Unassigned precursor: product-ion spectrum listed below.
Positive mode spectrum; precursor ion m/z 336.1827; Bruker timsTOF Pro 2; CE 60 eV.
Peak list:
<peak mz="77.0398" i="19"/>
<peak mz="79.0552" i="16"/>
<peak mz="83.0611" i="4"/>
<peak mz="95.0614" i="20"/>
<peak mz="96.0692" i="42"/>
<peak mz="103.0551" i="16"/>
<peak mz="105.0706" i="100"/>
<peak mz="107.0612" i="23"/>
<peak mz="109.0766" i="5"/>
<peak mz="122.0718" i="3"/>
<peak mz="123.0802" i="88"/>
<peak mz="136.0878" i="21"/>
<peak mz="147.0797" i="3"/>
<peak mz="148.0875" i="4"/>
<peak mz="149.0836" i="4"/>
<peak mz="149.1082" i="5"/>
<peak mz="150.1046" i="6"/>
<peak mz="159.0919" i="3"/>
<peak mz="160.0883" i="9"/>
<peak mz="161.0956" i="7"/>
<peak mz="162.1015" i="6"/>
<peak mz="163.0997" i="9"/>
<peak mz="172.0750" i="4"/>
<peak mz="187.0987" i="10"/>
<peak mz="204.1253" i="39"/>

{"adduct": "[M+H]+", "formula": "C19H21N5O", "groups": "amide; benzene ring; pyrazole; pyrimidine", "smiles": "Cc1ccc(CC(=O)Nc2cc(C)nn2-c2nc(C)cc(C)n2)cc1", "name": "N-[1-(4,6-dimethylpyrimidin-2-yl)-3-methyl-1H-pyrazol-5-yl]-2-(4-methylphenyl)acetamide"}
